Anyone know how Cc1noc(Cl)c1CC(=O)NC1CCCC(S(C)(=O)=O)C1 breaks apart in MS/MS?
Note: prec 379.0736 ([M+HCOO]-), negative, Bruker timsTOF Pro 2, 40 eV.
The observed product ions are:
Peak m/z     abundance    Ion
63.964       0.16         O2S-
78.986       0.29         CH3O2S-
78.989       0.07
149.094      0.11
150.043      0.08         C7H6N2O2-
190.088      0.60         C11H12NO2-
191.087      0.09
191.103      0.09
217.096      0.28
217.100      0.35
270.081      0.36         C12H16NO4S-
297.091      1.00         C13H17N2O4S-
CCS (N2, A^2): 184.2
